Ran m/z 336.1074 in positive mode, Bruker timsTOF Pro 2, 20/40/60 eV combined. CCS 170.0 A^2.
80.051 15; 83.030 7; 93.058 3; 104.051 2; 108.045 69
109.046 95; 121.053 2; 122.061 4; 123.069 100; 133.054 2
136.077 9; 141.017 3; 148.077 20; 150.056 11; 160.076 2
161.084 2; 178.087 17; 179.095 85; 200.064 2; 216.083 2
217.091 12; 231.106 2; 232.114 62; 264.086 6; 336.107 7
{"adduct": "[M+H]+", "formula": "C17H18FNO3S", "fragments": "264.086 C14H15FNOS+; 141.017 C7H6FS+; 109.046 C7H6F+", "diagnostic_ions": "109.046 = fluorobenzyl", "smiles": "COc1ccccc1NC(=O)C(C)S(=O)Cc1ccccc1F"}
